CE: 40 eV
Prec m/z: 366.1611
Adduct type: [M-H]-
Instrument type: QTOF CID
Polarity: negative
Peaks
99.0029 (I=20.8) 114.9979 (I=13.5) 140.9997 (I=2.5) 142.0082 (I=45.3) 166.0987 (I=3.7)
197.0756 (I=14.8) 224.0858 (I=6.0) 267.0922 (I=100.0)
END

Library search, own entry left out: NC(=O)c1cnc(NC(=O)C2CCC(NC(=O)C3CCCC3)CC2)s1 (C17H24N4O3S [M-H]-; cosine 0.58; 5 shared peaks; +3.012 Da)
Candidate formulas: C16H25N5O3S (+1.5 ppm), C14H27FN3O5P (+3.1 ppm), C13H23F2N5O5 (+4.5 ppm), C11H23ClFN9O2 (+9.9 ppm); 58 CHNOPSFCl formulas within 10 ppm
Based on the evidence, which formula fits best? C16H25N5O3S
Interpret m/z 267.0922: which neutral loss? C5H9NO
Please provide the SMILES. CC(C)CNC(=O)N1CCCC(CC(=O)Nc2ncc(C(N)=O)s2)C1
